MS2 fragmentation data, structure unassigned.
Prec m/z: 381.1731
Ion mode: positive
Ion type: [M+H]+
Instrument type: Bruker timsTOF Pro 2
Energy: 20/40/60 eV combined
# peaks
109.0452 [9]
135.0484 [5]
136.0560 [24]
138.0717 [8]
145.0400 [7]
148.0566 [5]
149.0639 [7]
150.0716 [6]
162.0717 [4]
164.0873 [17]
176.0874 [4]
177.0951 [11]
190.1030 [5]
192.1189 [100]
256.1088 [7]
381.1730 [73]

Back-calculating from [M+H]+, 381.1731 - 1.0073 yields a neutral mass of 380.1658 Da.
formula_candidates=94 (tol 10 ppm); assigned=C21H21FN4O2; error=+2.5 ppm; rdbe=13
Assign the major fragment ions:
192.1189 C12H15FN+, loss of C9H7N3O2
177.0951 C11H12FN+, loss of C10H10N3O2
164.0873 C10H11FN+, loss of C11H11N3O2
149.0639 C9H8FN+, loss of C12H14N3O2
138.0717 C8H9FN+, loss of C13H13N3O2
136.0560 C8H7FN+, loss of C13H15N3O2
109.0452 C7H6F+, loss of C14H16N4O2; fluorobenzyl
Fragments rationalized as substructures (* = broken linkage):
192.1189 *C1CCCN(c2ccc(F)cc2C)C1
177.0951 *c1cc(F)ccc1N1CCCC(*)C1
109.0452 *c1ccc(F)cc1C
Conclusion: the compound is Cc1cc(F)ccc1N1CCCC(NC(=O)c2n[nH]c(=O)c3ccccc23)C1, formula C21H21FN4O2.
